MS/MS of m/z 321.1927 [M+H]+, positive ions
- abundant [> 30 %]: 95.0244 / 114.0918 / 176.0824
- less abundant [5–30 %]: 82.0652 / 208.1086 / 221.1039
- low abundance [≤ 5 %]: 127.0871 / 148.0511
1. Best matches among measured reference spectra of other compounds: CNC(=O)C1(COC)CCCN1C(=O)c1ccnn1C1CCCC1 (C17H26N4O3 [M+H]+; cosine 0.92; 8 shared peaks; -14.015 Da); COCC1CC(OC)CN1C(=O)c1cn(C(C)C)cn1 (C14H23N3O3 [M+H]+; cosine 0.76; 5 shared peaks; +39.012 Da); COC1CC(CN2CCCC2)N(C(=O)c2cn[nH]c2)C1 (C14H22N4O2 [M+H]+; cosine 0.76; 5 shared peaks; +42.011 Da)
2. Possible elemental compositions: C16H24N4O3 (+1.8 ppm), C16H27ClF2N2 (+7.3 ppm), C14H23F3N4O (+9.5 ppm); 18 CHNOPSFCl formulas within 10 ppm
3. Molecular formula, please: C16H24N4O3
4. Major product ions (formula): 221.1039 C10H13N4O2+; 208.1086 C10H14N3O2+; 176.0824 C9H10N3O+; 114.0918 C6H12NO+; 95.0244 C4H3N2O+; 82.0652 C5H8N+
5. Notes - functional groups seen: amide, methoxy, pyrrolidine, pyrazole
6. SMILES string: O=C(N)C1(COC)CCCN1C(=O)c1ccnn1C1CCCC1
7. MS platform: Bruker timsTOF Pro 2
8. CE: 40 eV
9. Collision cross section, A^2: 173.4
